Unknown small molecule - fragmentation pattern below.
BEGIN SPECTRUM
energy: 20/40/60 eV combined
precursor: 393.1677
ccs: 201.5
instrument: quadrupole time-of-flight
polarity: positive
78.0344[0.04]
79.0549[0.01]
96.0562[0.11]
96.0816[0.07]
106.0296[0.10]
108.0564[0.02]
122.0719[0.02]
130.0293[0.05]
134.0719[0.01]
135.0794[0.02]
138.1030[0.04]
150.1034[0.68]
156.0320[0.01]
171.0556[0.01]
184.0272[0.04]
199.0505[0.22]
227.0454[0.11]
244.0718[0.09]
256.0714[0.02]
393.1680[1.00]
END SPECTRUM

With [M+H]+ as the ion type, we get M = 393.1677 - 1.0073 = 392.1604.
Only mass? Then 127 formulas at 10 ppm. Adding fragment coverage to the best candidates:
C17H21FN6O4 -1.0 ppm, 100%
C12H22ClFN10O2 +1.1 ppm, 100%
C11H22FN10O3P +1.6 ppm, 100%
C20H20N6O3 +1.9 ppm, 100%
C18H25N4O4P -2.3 ppm, 100%
Parsimony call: C20H20N6O3 (+1.9 ppm, RDBE 14) beats C17H21FN6O4, which covers the fragments equally but needs more heteroatom kinds.
Identify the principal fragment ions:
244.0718 C12H10N3O3+, loss of C8H11N3
227.0454 C12H7N2O3+, loss of C8H14N4
199.0505 C11H7N2O2+, loss of C9H14N4O
150.1034 C8H12N3+, loss of C12H9N3O3
138.1030 C7H12N3+, loss of C13H9N3O3
96.0562 C4H6N3+, loss of C16H15N3O3
Annotated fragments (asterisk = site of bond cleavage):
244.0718 *NC(=O)c1cc(-c2ccco2)nc2onc(C)c12
227.0454 *C(=O)c1cc(-c2ccco2)nc2onc(C)c12
199.0505 *c1cc(-c2ccco2)nc2onc(C)c12
150.1034 *Cc1nnc2n1CCCCC2
Identified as Cc1noc2nc(-c3ccco3)cc(C(=O)NCc3nnc4n3CCCCC4)c12 (molecular formula C20H20N6O3).
